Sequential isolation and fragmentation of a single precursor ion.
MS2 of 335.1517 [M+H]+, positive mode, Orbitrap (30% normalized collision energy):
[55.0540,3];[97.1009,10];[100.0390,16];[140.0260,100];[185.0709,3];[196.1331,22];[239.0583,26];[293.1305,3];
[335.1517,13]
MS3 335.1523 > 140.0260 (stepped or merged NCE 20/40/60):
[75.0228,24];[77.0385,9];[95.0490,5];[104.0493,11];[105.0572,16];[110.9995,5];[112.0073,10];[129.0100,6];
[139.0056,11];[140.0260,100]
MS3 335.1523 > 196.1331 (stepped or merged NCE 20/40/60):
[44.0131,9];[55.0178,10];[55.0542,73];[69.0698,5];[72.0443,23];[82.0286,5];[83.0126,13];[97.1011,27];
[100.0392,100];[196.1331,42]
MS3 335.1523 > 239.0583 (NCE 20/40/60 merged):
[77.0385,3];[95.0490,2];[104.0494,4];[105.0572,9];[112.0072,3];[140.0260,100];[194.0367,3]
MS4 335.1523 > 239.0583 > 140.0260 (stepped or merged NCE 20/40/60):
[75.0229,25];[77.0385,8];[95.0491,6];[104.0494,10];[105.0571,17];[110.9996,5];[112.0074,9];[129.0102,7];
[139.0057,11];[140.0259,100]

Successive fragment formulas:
C18H24ClN2O2+ -(C11H17NO2)-> C7H7ClN+
C18H24ClN2O2+ -(C7H6ClN)-> C11H18NO2+
C18H24ClN2O2+ -(C7H12)-> C11H12ClN2O2+ -(C4H5NO2)-> C7H7ClN+
What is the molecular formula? C18H23ClN2O2. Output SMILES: CC1CCC(NC(=O)C2CC(=O)N(c3ccc(Cl)cc3)C2)CC1.
